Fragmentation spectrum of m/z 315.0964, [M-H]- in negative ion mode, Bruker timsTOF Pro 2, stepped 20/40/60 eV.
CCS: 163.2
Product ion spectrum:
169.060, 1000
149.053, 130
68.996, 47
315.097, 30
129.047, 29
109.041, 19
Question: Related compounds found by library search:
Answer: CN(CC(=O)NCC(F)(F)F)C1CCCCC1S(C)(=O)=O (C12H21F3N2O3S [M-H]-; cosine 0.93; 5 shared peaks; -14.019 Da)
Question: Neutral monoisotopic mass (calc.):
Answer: 316.1035
Question: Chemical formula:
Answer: C14H15F3N2O3
Question: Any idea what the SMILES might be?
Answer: CN(CC(=O)NCC(F)(F)F)C(=O)C1COc2ccccc21
Question: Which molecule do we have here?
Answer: 2-[1-(2,3-dihydro-1-benzofuran-3-yl)-N-methylformamido]-N-(2,2,2-trifluoroethyl)acetamide
